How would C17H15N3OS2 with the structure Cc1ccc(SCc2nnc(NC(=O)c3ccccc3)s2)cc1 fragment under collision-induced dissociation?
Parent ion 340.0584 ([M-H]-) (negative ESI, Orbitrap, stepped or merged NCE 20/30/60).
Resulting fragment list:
57.9751 4
123.0266 100 C7H7S-
145.0399 21
217.0304 35 C10H7N3OS-
306.0696 5
340.0574 31 C17H14N3OS2-
